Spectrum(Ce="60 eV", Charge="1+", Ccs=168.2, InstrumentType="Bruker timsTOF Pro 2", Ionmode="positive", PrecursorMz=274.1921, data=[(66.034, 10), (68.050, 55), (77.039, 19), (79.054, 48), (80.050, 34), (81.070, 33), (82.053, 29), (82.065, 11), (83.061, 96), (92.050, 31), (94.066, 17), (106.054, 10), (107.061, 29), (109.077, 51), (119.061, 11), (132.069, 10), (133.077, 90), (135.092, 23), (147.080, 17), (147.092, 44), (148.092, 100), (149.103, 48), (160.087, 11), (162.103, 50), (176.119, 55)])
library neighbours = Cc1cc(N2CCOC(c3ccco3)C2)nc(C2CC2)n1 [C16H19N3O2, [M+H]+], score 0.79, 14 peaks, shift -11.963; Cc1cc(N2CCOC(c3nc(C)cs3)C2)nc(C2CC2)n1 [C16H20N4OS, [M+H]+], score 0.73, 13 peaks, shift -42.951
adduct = [M+H]+
neutral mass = 273.1841
formula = C16H23N3O
precursor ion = C16H24N3O+
fragments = 176.119 C10H14N3+; 162.103 C9H12N3+; 133.077 C8H9N2+; 79.054 C6H7+; 68.050 C4H6N+
smiles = Cc1cc(N2CCOC3(CCCC3)C2)nc(C2CC2)n1
